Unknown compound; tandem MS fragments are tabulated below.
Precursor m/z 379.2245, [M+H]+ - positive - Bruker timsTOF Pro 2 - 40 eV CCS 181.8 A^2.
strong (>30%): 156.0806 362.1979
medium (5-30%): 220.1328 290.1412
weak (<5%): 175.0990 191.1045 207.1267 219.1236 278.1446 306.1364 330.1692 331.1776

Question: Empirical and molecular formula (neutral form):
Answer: C21H26N6O
Question: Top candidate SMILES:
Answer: COC1CC(CN)N(c2cc(NCCc3ccc4ncccc4c3)ncn2)C1
Question: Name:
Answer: 6-[(2S,4S)-2-(aminomethyl)-4-methoxypyrrolidin-1-yl]-N-[2-(quinolin-6-yl)ethyl]pyrimidin-4-amine
